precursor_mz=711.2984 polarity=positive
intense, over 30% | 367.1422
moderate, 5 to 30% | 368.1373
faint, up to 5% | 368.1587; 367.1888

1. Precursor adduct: [2M+Na]+
2. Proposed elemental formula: C19H21FN2O3
3. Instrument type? Bruker timsTOF Pro 2
4. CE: stepped 20/40/60 eV
5. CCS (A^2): 262.4
